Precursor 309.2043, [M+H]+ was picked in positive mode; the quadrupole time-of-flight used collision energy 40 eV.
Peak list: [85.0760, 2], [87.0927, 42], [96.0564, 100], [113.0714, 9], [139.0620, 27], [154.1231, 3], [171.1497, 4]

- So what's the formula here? C14H24N6O2
- Annotation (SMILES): Cn1cnc(CNC(=O)N2CCN(C(=O)C(C)(C)C)CC2)n1
